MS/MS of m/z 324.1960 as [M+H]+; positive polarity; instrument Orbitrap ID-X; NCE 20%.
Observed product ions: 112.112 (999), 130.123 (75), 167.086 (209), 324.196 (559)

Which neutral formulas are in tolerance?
C12H27FN5O2P (+0.3 ppm), C21H25NO2 (+0.6 ppm), C13H29N3O4S (+2.6 ppm), C18H26FNO3 (-2.9 ppm), C16H25F4NO (+4.6 ppm); 11 CHNOPSFCl formulas within 5 ppm
Give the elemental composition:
C21H25NO2
Double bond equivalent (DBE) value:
10
Assigned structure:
CCN1CCCC(OC(=O)C(c2ccccc2)c2ccccc2)C1
Proper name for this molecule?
piperidolate
